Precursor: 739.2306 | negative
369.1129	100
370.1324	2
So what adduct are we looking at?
[2M-H]-
Which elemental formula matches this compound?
C16H22N2O6S
Ion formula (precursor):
C32H43N4O12S2-
MS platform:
Bruker timsTOF Pro 2
Which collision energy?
20 eV
Collision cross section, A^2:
253.8
